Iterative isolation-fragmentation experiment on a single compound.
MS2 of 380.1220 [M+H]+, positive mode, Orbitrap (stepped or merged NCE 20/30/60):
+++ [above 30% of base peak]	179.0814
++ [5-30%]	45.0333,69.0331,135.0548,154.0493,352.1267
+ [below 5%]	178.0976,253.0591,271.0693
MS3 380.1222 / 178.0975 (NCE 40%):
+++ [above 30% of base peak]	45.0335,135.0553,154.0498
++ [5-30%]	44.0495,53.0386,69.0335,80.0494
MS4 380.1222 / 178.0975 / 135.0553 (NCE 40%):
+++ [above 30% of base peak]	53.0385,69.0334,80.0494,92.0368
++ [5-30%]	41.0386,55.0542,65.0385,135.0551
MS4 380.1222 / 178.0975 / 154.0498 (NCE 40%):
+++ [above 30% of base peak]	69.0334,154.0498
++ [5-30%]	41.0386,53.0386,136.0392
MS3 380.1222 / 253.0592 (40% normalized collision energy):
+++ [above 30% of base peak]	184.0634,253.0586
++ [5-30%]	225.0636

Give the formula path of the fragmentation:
C18H17F3N3O3+, minus C9H5F3O2 gives C9H12N3O+, minus C2H5N gives C7H7N2O+
C18H17F3N3O3+, minus C6H9NO2 gives C12H8F3N2O+
Neutral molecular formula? C18H16F3N3O3
SMILES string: O=C1NCCN(C(=O)c2cc(C3CC3)on2)C1c1ccc(C(F)(F)F)cc1
